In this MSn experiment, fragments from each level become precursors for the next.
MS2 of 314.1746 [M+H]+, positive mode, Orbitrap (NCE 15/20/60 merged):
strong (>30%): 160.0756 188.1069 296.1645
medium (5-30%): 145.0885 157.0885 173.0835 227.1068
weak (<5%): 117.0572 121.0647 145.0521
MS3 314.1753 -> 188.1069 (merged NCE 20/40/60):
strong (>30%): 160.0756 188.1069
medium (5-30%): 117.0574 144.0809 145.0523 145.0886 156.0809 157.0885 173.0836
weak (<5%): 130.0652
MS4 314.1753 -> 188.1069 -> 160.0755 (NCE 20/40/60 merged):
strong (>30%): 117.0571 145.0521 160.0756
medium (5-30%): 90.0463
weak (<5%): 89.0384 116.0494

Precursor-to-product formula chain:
C19H24NO3+ -(C7H10O2)-> C12H14NO+ -(C2H4)-> C10H10NO+
Question: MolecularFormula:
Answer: C19H23NO3
Question: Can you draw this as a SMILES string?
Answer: COc1ccc(C(O)(c2ccc(OC)cc2)C2CCCN2)cc1
